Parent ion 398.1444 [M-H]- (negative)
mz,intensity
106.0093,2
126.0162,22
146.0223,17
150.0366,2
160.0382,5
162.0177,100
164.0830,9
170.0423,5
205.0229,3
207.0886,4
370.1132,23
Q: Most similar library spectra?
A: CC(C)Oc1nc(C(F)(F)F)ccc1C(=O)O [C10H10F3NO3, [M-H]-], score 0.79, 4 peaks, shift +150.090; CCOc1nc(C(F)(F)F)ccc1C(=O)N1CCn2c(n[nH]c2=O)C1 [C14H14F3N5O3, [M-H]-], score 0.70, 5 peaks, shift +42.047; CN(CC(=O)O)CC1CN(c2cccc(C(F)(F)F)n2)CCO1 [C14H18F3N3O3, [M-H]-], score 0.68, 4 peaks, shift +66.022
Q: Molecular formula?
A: C17H20F3N5O3
Q: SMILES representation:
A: CCOc1nc(C(F)(F)F)ccc1C(=O)NC1CCc2nc(COC)nn2C1
Q: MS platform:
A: Bruker timsTOF Pro 2
Q: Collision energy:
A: 40 eV
Q: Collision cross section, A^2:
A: 196.0
